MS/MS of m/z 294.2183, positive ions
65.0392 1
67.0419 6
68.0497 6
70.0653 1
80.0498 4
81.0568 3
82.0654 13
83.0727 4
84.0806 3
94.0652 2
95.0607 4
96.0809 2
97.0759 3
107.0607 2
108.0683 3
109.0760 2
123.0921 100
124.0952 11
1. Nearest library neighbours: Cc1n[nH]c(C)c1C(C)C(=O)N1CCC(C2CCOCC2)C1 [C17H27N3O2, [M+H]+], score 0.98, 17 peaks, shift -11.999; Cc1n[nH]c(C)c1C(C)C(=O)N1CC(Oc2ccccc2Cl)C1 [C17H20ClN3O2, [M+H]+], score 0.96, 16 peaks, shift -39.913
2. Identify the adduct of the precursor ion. [M+H]+
3. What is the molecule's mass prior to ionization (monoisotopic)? 293.2103
4. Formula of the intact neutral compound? C16H27N3O2
5. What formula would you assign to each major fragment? 123.0921 C7H11N2+, 108.0683 C6H8N2+, 95.0607 C5H7N2+, 83.0727 C5H9N+, 82.0654 C5H8N+, 80.0498 C5H6N+, 68.0497 C4H6N+, 67.0419 C4H5N+
6. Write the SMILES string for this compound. n1[nH]c(C)c(C(C)C(=O)N2CCC(OC(C)C)CC2)c1C
7. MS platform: Bruker timsTOF Pro 2
8. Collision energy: 60 eV
9. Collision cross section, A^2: 181.2
